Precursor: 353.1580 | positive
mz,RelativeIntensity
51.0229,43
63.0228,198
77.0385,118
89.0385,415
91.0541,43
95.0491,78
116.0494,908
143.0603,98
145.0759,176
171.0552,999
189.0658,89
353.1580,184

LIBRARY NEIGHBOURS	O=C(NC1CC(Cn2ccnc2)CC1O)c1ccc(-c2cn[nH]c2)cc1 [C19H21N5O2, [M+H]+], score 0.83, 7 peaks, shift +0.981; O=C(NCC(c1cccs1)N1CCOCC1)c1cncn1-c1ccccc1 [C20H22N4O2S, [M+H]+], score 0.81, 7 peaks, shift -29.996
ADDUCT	[M+H]+
CANDIDATE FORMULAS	C17H19F3N4O (-1.1 ppm), C13H25ClN4O5 (-1.8 ppm), C18H24O7 (-4.2 ppm); 29 CHNOPSFCl formulas within 5 ppm
FORMULA	C17H19F3N4O
FRAGMENTS	171.0552 C10H7N2O+, 145.0759 C9H9N2+, 143.0603 C9H7N2+, 77.0385 C6H5+, 63.0228 C5H3+
RDBE	9
SMILES	O=C(NCC1CCN(CC(F)(F)F)C1)c1cncn1-c1ccccc1
INSTRUMENT	Orbitrap ID-X, MSn scans merged into one pseudo-MS2
COLLISION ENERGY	NCE 20/40/45/60 merged
